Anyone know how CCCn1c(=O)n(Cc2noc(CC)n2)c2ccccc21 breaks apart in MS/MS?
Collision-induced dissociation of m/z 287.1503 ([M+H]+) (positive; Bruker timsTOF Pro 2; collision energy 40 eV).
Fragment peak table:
#	mass/charge	Rel. Int. %
1	119.061	100
2	135.056	5
3	146.072	12
4	147.056	100
5	162.067	9
6	176.095	6
7	189.103	61
8	204.114	9
9	231.124	6
